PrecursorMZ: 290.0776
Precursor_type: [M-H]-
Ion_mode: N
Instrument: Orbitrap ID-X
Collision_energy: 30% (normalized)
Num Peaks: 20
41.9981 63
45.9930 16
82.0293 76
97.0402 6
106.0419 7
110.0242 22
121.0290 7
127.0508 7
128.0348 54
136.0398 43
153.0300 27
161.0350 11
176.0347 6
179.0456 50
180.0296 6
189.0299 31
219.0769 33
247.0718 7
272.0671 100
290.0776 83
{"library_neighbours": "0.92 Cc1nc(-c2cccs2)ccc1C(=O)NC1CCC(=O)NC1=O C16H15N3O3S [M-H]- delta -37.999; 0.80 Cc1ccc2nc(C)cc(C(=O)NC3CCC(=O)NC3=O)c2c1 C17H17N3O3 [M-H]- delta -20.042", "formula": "C13H13N3O5", "fragments": "272.0671 C13H10N3O4-, 219.0769 C11H11N2O3-, 189.0299 C9H5N2O3-, 179.0456 C8H7N2O3-, 153.0300 C6H5N2O3-, 136.0398 C7H6NO2-, 82.0293 C4H4NO-, 41.9981 CNO-", "diagnostic_ions": "41.9981 = cyanate", "rdbe": "9", "smiles": "Cc1c(C(=O)NC2CCC(=O)NC2=O)cccc1[N+](=O)[O-]"}
